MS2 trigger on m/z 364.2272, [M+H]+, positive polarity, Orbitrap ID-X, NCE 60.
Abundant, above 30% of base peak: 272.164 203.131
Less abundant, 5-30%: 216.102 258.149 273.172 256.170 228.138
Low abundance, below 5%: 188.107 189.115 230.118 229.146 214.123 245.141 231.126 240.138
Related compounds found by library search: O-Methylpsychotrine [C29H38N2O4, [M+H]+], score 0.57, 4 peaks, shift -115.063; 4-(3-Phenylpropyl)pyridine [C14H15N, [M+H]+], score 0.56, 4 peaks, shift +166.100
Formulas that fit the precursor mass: C15H31FN5O2P (0.0 ppm), C24H29NO2 (+0.3 ppm), C18H35Cl2N3 (-2.4 ppm); 15 CHNOPSFCl formulas within 5 ppm
Q: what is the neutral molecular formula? C24H29NO2
Identify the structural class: Benzoquinolines
Moieties: ketone, benzene ring
In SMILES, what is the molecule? C12=C(CC(C)(C)CC1=O)NC1=C(C(=O)CC(C)(C)C1)C2Cc1ccccc1
